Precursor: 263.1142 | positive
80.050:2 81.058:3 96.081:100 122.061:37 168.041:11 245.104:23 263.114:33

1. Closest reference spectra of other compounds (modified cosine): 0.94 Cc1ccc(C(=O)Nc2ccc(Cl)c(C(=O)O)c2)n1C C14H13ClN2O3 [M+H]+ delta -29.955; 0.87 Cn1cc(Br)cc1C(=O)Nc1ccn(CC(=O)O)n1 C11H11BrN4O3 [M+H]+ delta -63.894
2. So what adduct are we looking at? [M+H]+
3. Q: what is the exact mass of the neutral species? 262.1066
4. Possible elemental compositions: C12H14N4O3 (+1.3 ppm), C11H19ClN2O3 (-5.7 ppm), C7H14F4N4O2 (+6.2 ppm), C10H11FN8 (-8.2 ppm), C12H14F4N2 (-9.1 ppm); 16 CHNOPSFCl formulas within 10 ppm
5. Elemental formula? C12H14N4O3
6. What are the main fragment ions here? 245.104 C12H13N4O2+; 122.061 C7H8NO+; 96.081 C6H10N+
7. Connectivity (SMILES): Cc1ccc(C(=O)Nc2ccn(CC(=O)O)n2)n1C
8. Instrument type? Bruker timsTOF Pro 2
9. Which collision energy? 20 eV
10. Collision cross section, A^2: 161.2
